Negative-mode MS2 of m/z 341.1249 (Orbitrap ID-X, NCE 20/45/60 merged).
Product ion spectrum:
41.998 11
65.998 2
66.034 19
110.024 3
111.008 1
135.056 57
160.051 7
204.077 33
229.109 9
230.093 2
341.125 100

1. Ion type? [M-H]-
2. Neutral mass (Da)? 342.1328
3. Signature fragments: 41.998 = cyanate
4. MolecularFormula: C17H18N4O4
5. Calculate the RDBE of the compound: 11
6. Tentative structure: O=C(c1ccoc1)N1CCN(C(=O)c2cc(=O)[nH]c(C3CC3)n2)CC1
